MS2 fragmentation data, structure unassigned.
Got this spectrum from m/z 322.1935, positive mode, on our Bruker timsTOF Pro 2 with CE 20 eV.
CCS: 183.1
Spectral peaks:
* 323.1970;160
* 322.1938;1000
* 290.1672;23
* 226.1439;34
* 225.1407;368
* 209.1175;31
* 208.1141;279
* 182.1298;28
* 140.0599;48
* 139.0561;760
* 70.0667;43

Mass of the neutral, [M+H]+ basis: 322.1935 - 1.0073 = 321.1862 Da
Q: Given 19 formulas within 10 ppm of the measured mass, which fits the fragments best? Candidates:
C14H25F2N3O3 -0.5 ppm, 89%
C17H24FN3O2 +3.0 ppm, 91%
C20H23N3O +6.6 ppm, 88%
C10H21F2N9O +7.8 ppm, 89%
Explained-intensity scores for C17H24FN3O2 and C14H25F2N3O3 are indistinguishable; the molecular formula is C17H24FN3O2 (+3.0 ppm, RDBE 7).
Main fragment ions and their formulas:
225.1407 C12H18FN2O+, loss of C5H7NO
208.1141 C12H15FNO+, loss of C5H10N2O
139.0561 C8H8FO+, loss of C9H17N3O
70.0667 C4H8N+, loss of C13H17FN2O2; pyrrolinium (proline/pyrrolidine immonium)
Fragment-to-structure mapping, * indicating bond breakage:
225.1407 *N1CCN(Cc2ccc(OC)c(F)c2)CC1
208.1141 *CCN(CC*)Cc1ccc(OC)c(F)c1
139.0561 *Cc1ccc(OC)c(F)c1
70.0667 *C1CCCN1
Solution: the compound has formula C17H24FN3O2 and SMILES COc1ccc(CN2CCN(C(=O)C3CCCN3)CC2)cc1F.
